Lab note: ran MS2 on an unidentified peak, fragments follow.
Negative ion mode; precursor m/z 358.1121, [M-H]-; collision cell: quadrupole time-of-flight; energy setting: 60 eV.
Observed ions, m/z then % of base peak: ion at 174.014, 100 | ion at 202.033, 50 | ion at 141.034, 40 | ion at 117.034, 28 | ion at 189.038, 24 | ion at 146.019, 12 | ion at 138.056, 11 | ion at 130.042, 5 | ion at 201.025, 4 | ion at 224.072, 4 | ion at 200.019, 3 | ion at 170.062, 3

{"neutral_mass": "359.1191", "formula": "C19H21NO4S", "smiles": "COc1ccc(-c2ccc(CNC(=O)C3CCC(C(=O)O)C3)s2)cc1"}
